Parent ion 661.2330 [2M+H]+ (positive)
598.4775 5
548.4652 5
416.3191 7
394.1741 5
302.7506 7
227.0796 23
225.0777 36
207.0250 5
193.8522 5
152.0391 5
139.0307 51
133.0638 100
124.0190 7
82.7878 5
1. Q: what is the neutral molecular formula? C18H19ClN2O2
2. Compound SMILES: Cc1cc(CNC(=O)NC2c3ccccc3CC2O)ccc1Cl
3. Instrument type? Bruker timsTOF Pro 2
4. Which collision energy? 60 eV
5. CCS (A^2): 243.5
